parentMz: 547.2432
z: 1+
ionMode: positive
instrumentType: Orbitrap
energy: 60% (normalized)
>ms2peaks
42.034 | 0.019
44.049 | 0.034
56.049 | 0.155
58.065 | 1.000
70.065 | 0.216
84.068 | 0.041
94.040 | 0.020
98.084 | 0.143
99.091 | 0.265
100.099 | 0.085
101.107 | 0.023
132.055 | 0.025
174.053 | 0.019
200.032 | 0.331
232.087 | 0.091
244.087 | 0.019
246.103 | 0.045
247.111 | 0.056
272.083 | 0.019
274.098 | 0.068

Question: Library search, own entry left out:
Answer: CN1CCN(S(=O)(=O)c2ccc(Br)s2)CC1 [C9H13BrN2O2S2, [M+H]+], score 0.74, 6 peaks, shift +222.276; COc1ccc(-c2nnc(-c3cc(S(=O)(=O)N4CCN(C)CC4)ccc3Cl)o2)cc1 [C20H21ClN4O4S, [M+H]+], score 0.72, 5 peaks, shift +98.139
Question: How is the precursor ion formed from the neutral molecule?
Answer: [M+H]+
Question: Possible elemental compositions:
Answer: C30H29F3N6O (+0.8 ppm), C19H41Cl2N8O4P (-1.1 ppm), C29H40Cl2N4S (+1.6 ppm), C21H44Cl2N6O2S2 (+2.7 ppm); 207 CHNOPSFCl formulas within 5 ppm
Question: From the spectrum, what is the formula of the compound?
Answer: C30H29F3N6O
Question: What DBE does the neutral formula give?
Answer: 18
Question: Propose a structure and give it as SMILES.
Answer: CCc1ccc(C(=O)Nc2cc(CN3CCN(C)CC3)cc(C(F)(F)F)c2)cc1C#Cc1cnc2ccnn2c1
